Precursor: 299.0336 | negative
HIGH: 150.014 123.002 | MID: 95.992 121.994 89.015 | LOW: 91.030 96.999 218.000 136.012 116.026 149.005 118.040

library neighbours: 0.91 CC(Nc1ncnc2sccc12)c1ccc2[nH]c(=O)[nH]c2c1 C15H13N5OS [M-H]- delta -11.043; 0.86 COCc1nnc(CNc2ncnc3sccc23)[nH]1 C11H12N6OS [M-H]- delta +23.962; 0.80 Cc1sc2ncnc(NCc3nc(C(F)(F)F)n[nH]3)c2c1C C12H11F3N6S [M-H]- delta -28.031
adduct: [M-H]-
neutral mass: 300.0405
formula: C10H7F3N6S
precursor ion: C10H6F3N6S-
groups: thiophene; pyrimidine; trifluoromethyl
smiles: FC(F)(F)c1n[nH]c(CNc2ncnc3sccc23)n1
instrument: Bruker timsTOF Pro 2
collision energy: 60 eV
ccs: 161.1
